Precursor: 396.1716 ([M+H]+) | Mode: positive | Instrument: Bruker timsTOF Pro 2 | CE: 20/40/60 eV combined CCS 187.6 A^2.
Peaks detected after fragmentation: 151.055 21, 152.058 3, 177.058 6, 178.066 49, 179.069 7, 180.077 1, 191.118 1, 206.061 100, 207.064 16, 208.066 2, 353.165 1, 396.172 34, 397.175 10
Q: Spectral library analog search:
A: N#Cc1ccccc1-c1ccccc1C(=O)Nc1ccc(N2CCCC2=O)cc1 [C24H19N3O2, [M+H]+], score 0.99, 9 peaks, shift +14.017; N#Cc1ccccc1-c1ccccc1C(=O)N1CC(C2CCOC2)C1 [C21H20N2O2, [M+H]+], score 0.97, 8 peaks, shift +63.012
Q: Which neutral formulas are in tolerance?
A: C25H21N3O2 (+2.4 ppm), C20H27FNO4P (-4.7 ppm), C12H29ClF2N5O3P (-5.4 ppm), C14H21N9O5 (-5.7 ppm), C16H24F3N3O5 (-6.3 ppm); 101 CHNOPSFCl formulas within 10 ppm
Q: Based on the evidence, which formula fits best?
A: C25H21N3O2
Q: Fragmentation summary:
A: 206.061 C14H8NO+; 178.066 C13H8N+; 177.058 C13H7N+; 151.055 C12H7+
Q: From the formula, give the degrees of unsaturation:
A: 17
Q: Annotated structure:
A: Cc1cc(NC(=O)c2ccccc2-c2ccccc2C#N)ccc1N1CCCC1=O
Q: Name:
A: 2'-cyano-N-[3-methyl-4-(2-oxopyrrolidin-1-yl)phenyl]-[1,1'-biphenyl]-2-carboxamide
